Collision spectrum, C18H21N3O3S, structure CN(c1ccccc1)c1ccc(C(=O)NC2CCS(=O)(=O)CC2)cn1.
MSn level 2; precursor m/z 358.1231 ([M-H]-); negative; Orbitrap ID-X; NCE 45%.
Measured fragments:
41.9981=53% = CNO-
46.9956=22% = CH3S-
63.9619=100% = O2S-
64.9697=19% = HO2S-
94.0293=25%
106.0657=36% = C7H8N-
117.9963=24% = C3H4NO2S-
158.0353=29%
183.0919=38% = C12H11N2-
190.1231=10%
294.1604=7% = C18H20N3O-
358.1223=8% = C18H20N3O3S-
